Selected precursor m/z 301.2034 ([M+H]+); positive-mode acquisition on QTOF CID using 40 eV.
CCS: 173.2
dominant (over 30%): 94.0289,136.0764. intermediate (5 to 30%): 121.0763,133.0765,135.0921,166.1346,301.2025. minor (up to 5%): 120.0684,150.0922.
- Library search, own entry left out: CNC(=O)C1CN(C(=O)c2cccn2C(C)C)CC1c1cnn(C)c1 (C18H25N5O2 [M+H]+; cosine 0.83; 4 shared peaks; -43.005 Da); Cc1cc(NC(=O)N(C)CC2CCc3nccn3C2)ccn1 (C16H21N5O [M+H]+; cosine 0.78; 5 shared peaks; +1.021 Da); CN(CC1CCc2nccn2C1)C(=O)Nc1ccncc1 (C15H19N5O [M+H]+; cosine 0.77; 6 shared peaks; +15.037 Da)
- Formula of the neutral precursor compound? C17H24N4O
- Fragmentation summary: 166.1346 C9H16N3+, 136.0764 C8H10NO+, 135.0921 C8H11N2+, 133.0765 C8H9N2+, 121.0763 C7H9N2+, 94.0289 C5H4NO+
- Ring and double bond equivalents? 8
- Best-matching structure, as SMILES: C(C1CCc2nccn2C1)N(C)C(=O)c1cccn1C(C)C
- Which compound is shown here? N-({5H,6H,7H,8H-imidazo[1,2-a]pyridin-6-yl}methyl)-N-methyl-1-(propan-2-yl)-1H-pyrrole-2-carboxamide
